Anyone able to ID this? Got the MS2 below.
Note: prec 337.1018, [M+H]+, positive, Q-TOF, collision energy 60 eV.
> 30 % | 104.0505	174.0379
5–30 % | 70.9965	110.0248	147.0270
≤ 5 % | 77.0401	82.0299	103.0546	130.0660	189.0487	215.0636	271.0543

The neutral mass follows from [M+H]+ as 337.1018 - 1.0073 = 336.0945 Da.
With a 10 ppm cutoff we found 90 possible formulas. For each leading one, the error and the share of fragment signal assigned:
C16H17FN2O3S +0.4 ppm, 100%
C9H17FN8OS2 -1.6 ppm, 100%
C10H18FN6O2PS +3.5 ppm, 100%
C13H15F3N2O5 +3.6 ppm, 100%
C19H16N2O2S +3.8 ppm, 100%
Candidates C19H16N2O2S and C13H15F3N2O5 share identical fragment coverage; final call C19H16N2O2S (+3.8 ppm, RDBE 13).
Reading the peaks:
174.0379 C10H8NS+, loss of C9H9NO2
110.0248 C5H4NO2+, loss of C14H13NS
104.0505 C7H6N+, loss of C12H11NO2S
82.0299 C4H4NO+, loss of C15H13NOS
Parts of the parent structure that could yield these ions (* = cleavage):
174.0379 *Cc1csc(-c2ccccc2)n1
Confirmed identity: (1R,2R,6S,7S)-4-[(2-phenyl-1,3-thiazol-4-yl)methyl]-4-azatricyclo[5.2.1.0,2,6]dec-8-ene-3,5-dione, C19H16N2O2S, O=C1C2C3C=CC(C3)C2C(=O)N1Cc1csc(-c2ccccc2)n1
